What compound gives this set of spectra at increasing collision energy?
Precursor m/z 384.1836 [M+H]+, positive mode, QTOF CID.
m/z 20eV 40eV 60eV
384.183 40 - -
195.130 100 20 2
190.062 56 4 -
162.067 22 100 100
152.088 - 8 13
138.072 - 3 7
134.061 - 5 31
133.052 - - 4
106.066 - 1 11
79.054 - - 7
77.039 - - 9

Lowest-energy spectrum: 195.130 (C11H16FN2+) on top. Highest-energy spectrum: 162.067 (C8H8N3O+) on top.
Which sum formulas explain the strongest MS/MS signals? 195.130 C11H16FN2+, 190.062 C9H8N3O2+, 162.067 C8H8N3O+, 152.088 C9H11FN+, 106.066 C7H8N+
Neutral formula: C20H22FN5O2
Any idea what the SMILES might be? Cc1[nH]c2ccnn2c(=O)c1CC(=O)N1CCN(c2ccccc2F)CC1C
